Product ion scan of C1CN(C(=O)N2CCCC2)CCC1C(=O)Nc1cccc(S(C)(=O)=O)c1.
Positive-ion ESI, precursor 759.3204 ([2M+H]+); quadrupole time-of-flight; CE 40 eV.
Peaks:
above 30% of base peak: 380.1640 [C18H26N3O4S+]. 5-30%: 98.0597 [C5H8NO+], 209.1306, 309.0904 [C14H17N2O4S+].
